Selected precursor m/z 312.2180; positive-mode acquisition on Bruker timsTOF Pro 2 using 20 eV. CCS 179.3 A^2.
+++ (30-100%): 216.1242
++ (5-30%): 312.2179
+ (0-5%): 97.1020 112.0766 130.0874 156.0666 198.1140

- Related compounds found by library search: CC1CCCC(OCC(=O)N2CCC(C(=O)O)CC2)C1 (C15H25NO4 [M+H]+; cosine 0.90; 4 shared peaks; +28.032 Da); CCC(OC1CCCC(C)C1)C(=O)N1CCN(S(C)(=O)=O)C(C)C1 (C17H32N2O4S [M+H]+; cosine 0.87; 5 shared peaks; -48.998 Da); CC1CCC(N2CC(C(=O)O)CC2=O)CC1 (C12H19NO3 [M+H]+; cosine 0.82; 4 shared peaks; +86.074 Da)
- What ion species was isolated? [M+H]+
- Possible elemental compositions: C17H29NO4 (+3.4 ppm), C11H30N5O3P (+6.7 ppm), C18H30FNS (+7.8 ppm), C10H26FN7O3 (+8.4 ppm); 13 CHNOPSFCl formulas within 10 ppm
- Determine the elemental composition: C17H29NO4
- Proposed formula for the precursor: C17H30NO4+
- Major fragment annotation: 216.1242 C10H18NO4+; 156.0666 C7H10NO3+; 130.0874 C6H12NO2+
- Identify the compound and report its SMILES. CCC(OC1CCCC(C)C1)C(=O)N1CCC(C(=O)O)CC1
